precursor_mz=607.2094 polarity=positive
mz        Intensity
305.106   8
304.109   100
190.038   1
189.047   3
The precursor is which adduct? [2M+H]+. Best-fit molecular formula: C15H14FN3O3. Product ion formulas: 304.109 C15H15FN3O3+. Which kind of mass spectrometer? Bruker timsTOF Pro 2. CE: 20 eV. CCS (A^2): 223.8.
